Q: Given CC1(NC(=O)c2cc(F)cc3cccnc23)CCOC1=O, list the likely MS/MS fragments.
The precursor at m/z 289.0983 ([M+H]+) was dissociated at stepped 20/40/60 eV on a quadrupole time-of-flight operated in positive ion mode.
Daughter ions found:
119.0296[0.04]
126.0342[0.19]
146.0406[0.55]
154.0404[0.06]
173.0515[0.12]
174.0355[1.00]
192.0462[0.08]
243.0933[0.07]
261.1039[0.10]
289.0990[0.20]
Ion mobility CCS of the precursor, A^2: 162.8
